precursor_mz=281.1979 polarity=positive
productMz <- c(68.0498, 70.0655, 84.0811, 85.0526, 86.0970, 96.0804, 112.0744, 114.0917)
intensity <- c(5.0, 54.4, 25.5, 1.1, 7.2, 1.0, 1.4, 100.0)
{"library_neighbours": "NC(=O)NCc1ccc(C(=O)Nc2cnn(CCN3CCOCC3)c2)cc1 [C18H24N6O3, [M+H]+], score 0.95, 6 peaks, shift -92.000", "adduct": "[M+H]+", "neutral_mass": "280.1899", "formula": "C14H24N4O2", "precursor_ion": "C14H25N4O2+", "smiles": "CC(C)(C)C(=O)Nc1ccn(CCN2CCOCC2)n1", "instrument": "Bruker timsTOF Pro 2", "collision_energy": "60 eV", "ccs": "165.9"}
